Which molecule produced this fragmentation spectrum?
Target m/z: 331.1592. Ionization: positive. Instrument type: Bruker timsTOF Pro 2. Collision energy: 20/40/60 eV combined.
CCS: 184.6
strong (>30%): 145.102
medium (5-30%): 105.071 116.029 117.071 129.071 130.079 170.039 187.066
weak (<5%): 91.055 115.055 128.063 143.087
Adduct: [M+H]+
Fragments: 187.066 C6H11N4OS+; 170.039 C6H8N3OS+; 145.102 C11H13+; 130.079 C10H10+; 129.071 C10H9+; 117.071 C9H9+; 116.029 C3H6N3S+; 105.071 C8H9+
Diagnostic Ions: 91.055 = benzyl/tropylium
Formula: C17H22N4OS
Rdbe: 9
Groups: amide; thioether; benzene ring
Smiles: Cc1ccc2c(c1)C(NC(=O)CCSc1nnc(C)[nH]1)C(C)C2
